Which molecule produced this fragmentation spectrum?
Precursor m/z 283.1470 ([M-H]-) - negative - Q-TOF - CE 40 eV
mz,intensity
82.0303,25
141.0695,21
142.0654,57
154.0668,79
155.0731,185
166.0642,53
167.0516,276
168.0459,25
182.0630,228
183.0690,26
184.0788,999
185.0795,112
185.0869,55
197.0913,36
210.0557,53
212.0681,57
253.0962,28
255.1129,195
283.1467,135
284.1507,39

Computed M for [M-H]-: 283.1470 + 1.0073 = 284.1543
24 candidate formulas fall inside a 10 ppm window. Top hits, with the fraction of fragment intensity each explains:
C14H21FN2O3 +2.3 ppm, 81%
C8H22FN6O2P +5.9 ppm, 79%
C17H20N2O2 +6.3 ppm, 88%
C7H18F2N8O2 +7.7 ppm, 80%
Result: C17H20N2O2 explains the most MS/MS signal at +6.3 ppm, RDBE 9.
Explained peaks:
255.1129 C15H15N2O2-, loss of ethylene (C2H4)
184.0788 C12H10NO-, loss of C5H9NO
182.0630 C12H8NO-, loss of C5H11NO
167.0516 C12H7O-, loss of C5H12N2O
155.0731 C11H9N-, loss of C6H10NO2
Fragments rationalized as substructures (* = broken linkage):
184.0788 *c1cc(-c2ccccc2)c(C)[nH]c1=O
182.0630 *c1cc(-c2ccccc2)c(C)[nH]c1=O
Structure: CCN(CC)C(=O)c1cc(-c2ccccc2)c(C)[nH]c1=O (C17H20N2O2).
